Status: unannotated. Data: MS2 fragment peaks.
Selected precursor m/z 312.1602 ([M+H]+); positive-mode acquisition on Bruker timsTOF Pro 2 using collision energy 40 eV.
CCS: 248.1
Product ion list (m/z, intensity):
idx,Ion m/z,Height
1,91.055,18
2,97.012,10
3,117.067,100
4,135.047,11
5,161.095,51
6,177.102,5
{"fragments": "161.095 C11H13O+, 117.067 C9H9+, 91.055 C7H7+", "formula": "C19H21NO3", "rdbe": "10", "groups": "amide; benzene ring; furan", "smiles": "O=C(NC1(c2ccccc2)CCOCC1)c1occ2c1CCC2"}
